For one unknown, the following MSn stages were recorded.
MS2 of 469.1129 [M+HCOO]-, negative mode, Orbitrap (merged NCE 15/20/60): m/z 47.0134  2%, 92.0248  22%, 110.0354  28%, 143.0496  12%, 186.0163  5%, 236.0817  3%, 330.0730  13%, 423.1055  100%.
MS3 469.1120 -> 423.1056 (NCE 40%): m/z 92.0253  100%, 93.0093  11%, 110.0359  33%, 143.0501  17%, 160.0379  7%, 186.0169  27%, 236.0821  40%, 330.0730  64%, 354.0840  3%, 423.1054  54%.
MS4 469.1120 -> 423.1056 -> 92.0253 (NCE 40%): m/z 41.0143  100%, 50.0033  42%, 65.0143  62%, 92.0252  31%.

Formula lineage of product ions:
C23H16F3N4O4- -(CH2O2)-> C22H14F3N4O2- -(C18H12F3NO2)-> C4H2N3-
- Identify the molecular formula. C22H15F3N4O2
- Structure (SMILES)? Nc1nccc(Oc2ccc3c(C(=O)Nc4cccc(C(F)(F)F)c4)cccc3c2)n1
